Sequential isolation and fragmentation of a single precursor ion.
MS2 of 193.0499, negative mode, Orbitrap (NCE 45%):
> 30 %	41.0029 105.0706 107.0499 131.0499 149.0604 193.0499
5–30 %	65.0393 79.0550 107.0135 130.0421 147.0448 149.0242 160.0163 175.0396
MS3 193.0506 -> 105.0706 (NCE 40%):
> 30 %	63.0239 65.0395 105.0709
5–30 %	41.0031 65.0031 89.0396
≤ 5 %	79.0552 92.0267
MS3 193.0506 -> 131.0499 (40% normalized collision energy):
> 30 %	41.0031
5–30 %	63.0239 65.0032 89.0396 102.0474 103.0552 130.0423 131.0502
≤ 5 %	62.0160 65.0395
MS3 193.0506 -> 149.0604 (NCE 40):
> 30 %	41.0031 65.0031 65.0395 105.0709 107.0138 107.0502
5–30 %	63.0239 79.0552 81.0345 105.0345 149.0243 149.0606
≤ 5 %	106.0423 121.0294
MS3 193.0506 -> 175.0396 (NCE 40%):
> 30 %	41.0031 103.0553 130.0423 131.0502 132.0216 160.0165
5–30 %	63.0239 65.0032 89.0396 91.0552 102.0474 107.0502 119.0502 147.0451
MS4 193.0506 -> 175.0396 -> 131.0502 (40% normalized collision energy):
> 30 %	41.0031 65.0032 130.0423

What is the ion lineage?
C10H9O4- -(C2O4)-> C8H9-
C10H9O4- -(CH2O3)-> C9H7O-
C10H9O4- -(CO2)-> C9H9O2-
C10H9O4- -(H2O)-> C10H7O3- -(CO2)-> C9H7O-
What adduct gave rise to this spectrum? [M-H]-. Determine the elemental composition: C10H10O4. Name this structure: 6-Hydroxymellein. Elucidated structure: c1c(O)cc(O)c2c1CC(C)OC2=O. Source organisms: Lachnum papyraceum, Aspergillus terreus.
